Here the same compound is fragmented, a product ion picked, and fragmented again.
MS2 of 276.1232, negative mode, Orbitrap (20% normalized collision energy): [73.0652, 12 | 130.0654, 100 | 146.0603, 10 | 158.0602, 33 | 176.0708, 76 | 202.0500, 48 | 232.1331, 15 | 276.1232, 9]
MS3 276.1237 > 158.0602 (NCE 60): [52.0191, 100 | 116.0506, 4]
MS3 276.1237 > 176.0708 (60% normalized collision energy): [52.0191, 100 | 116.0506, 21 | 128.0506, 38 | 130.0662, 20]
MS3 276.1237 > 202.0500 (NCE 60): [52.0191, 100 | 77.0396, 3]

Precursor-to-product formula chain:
C15H18NO4- -(C5H10O3)-> C10H8NO-
C15H18NO4- -(C5H8O2)-> C10H10NO2-
C15H18NO4- -(C4H10O)-> C11H8NO3-
Adduct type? [M-H]-. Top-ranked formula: C15H19NO4. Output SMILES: CC(C)(C)OC(=O)N1c2ccccc2CCC1C(=O)O.
